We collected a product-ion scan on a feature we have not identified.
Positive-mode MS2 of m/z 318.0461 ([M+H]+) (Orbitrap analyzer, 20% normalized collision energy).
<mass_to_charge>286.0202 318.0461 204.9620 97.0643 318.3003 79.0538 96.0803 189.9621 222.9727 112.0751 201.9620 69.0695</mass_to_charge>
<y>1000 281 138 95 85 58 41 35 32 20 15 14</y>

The [M+H]+ assignment implies a neutral mass of 318.0461 - 1.0073 = 317.0388 Da.
Accurate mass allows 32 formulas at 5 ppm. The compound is C12H15NO5S2 (-1.1 ppm, 6 rings plus double bonds).
Going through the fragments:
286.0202 C11H12NO4S2+, loss of methanol (CH4O)
204.9620 C6H5O4S2+, loss of C6H11NO
189.9621 C5H4NO3S2+, loss of C7H12O2
97.0643 C6H9O+, loss of C6H7NO4S2
96.0803 C6H10N+, loss of C6H6O5S2
79.0538 C6H7+, loss of C6H9NO5S2
Fragment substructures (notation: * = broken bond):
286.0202 *C(=O)c1sccc1S(=O)(=O)N1C2CCC1COC2
204.9620 *S(=O)(=O)c1ccsc1C(=O)OC
97.0643 *C1CCC(*)COC1
Answer: C12H15NO5S2, COC(=O)c1sccc1S(=O)(=O)N1C2CCC1COC2
